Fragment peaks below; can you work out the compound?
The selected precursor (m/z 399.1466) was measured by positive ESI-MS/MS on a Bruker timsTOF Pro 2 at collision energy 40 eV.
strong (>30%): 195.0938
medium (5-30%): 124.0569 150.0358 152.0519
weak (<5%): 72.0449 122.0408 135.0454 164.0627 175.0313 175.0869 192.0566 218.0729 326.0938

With [M+H]+ as the ion type, we get M = 399.1466 - 1.0073 = 398.1393.
For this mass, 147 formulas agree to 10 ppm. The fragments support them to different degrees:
C20H19FN4O4 +0.7 ppm, 100%
C13H19FN10O2S -1.0 ppm, 100%
C18H21F3N4OS +1.3 ppm, 100%
C10H17F3N10O4 +1.7 ppm, 99%
C14H23N8O2PS -2.3 ppm, 100%
Explained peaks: C20H19FN4O4 ties C13H19FN10O2S. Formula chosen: C20H19FN4O4 (+0.7 ppm, RDBE 13).
Interpreting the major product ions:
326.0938 C17H13FN3O3+, loss of C3H7NO
218.0729 C11H9FN3O+, loss of C9H11NO3
195.0938 C10H12FN2O+, loss of C10H8N2O3
164.0627 C8H7FN3+, loss of C12H13NO4
152.0519 C8H7FNO+, loss of C12H13N3O3
150.0358 C8H5FNO+, loss of C12H15N3O3
124.0569 C7H7FN+, loss of C13H13N3O4
Substructure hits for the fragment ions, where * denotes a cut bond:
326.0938 *c1cc(NCc2noc(C3COc4ccccc4O3)n2)ccc1F
195.0938 *CNc1ccc(F)c(C(=O)N(C)C)c1
124.0569 *CNc1ccc(F)c(*)c1
It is 5-({[5-(2,3-dihydro-1,4-benzodioxin-2-yl)-1,2,4-oxadiazol-3-yl]methyl}amino)-2-fluoro-N,N-dimethylbenzamide, C20H19FN4O4; SMILES string c1(NCc2noc(C3COc4ccccc4O3)n2)ccc(F)c(C(=O)N(C)C)c1.
